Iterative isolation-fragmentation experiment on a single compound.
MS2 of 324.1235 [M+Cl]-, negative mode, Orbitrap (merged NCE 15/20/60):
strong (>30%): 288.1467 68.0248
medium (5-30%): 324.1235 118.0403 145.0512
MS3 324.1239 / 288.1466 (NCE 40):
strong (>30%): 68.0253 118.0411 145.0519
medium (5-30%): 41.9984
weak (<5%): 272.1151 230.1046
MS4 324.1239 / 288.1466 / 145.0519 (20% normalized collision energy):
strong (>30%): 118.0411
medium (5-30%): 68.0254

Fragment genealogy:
C14H19ClN5O2-, minus ClH gives C14H18N5O2-, minus C7H13NO2 gives C7H5N4-
1. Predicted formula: C14H19N5O2
2. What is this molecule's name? N-(3-hydroxy-2,3-dimethylbutan-2-yl)-6-(1H-1,2,4-triazol-1-yl)pyridine-3-carboxamide
3. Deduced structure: n1cc(C(=O)NC(C)(C)C(C)(C)O)ccc1-n1cncn1
